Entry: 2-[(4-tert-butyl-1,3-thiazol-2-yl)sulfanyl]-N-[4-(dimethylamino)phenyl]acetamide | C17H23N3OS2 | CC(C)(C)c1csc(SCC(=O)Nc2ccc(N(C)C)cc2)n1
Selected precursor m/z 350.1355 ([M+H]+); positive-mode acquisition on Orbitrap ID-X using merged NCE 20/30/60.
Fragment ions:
m/e: 177.1022 350.1350 214.0355 149.1072 186.0407 162.0787 102.9668 122.0836 135.0915 194.0510 134.0837 121.0758 133.0520 332.1247 122.0961 134.0962 137.1068 159.0915 136.0993 209.0745
abundance: 1.00 0.87 0.66 0.54 0.28 0.27 0.18 0.09 0.08 0.06 0.06 0.05 0.05 0.05 0.04 0.04 0.03 0.03 0.03 0.03
label: [C10H13N2O+] [C17H24N3OS2+] [C9H12NOS2+] [C9H13N2+] [C8H12NS2+] [C9H10N2O+] - [C7H10N2+] [C8H11N2+] [C9H10N2OS+] [C8H10N2+] [C7H9N2+] [C8H7NO+] [C17H22N3S2+] [C8H12N+] - [C8H13N2+] [C10H11N2+] [C8H12N2+] [C10H13N2OS+]
